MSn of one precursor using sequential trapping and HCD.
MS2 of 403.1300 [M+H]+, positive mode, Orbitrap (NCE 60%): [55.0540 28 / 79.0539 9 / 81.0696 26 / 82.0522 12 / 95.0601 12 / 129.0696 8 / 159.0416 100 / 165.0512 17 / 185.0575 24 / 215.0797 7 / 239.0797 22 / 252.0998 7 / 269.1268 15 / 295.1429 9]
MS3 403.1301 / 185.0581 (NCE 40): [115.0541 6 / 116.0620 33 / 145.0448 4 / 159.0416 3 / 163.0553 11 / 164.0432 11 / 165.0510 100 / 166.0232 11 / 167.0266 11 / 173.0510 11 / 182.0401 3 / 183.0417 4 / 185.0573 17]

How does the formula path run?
C18H22F3N2O3S+, minus C8H14N2O3S gives C10H8F3+
- Which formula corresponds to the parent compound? C18H21F3N2O3S
- Compound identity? 5-(1-methanesulfonylethyl)-3-{1-[3-(trifluoromethyl)phenyl]cyclohexyl}-1,2,4-oxadiazole
- Top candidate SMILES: CC(c1nc(C2(c3cccc(C(F)(F)F)c3)CCCCC2)no1)S(C)(=O)=O
